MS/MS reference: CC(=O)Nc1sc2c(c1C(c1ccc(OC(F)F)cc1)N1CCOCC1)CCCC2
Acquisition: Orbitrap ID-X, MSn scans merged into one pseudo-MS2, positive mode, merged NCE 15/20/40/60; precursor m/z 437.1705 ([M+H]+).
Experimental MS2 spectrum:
Peak: 164.0530 / 3
Peak: 198.0374 / 4
Peak: 212.0531 / 12
Peak: 239.0338 / 6
Peak: 240.0843 / 23
Peak: 280.0606 / 2
Peak: 281.0809 / 4
Peak: 308.0917 / 81
Peak: 350.1022 / 100
